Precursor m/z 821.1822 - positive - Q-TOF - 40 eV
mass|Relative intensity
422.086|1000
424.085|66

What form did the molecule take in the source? [2M+Na]+. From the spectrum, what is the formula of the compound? C18H17ClF3N3O2.
